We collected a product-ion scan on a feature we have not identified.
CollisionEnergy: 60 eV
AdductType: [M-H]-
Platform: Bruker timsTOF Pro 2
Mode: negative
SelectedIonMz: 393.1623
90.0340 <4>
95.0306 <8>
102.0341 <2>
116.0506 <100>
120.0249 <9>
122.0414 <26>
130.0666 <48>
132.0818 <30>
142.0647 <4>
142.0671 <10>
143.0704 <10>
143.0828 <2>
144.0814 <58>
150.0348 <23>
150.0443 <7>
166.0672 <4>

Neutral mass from [M-H]-: 393.1623 + 1.0073 = 394.1696 Da.
Of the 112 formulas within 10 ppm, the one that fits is C23H23FN2O3 (+0.8 ppm, RDBE 13).
Fragment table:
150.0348 C11H4N-, loss of C12H18FNO3
144.0814 C10H10N-, loss of C13H12FNO3
142.0647 C10H8N-, loss of C13H14FNO3
132.0818 C9H10N-, loss of C14H12FNO3
130.0666 C9H8N-, loss of C14H14FNO3
122.0414 C7H5FN-, loss of C16H17NO3
120.0249 C7H3FN-, loss of C16H19NO3
116.0506 C8H6N-, loss of C15H16FNO3
95.0306 C6H4F-, loss of C17H18N2O3
Fragment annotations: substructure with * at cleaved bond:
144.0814 *CN1c2ccccc2CC1C
132.0818 *N1c2ccccc2CC1C
130.0666 *N1c2ccccc2CC1C
122.0414 *NCc1ccc(F)c(*)c1
Spectrum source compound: C(=O)(NCc1ccc(F)c(CO)c1)c1occc1CN1c2ccccc2CC1C, C23H23FN2O3.
